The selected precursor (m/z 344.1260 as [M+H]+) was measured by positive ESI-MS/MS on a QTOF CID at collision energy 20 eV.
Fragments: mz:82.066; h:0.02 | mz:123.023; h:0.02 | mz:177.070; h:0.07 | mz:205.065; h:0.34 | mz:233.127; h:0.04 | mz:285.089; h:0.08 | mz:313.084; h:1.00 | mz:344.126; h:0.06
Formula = C12H20F3N3O3S
Smiles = O=C(NC1(C(F)(F)F)CCC1)C1CCN(S(=O)(=O)NC)CC1
Name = 1-(methylsulfamoyl)-N-[1-(trifluoromethyl)cyclobutyl]piperidine-4-carboxamide
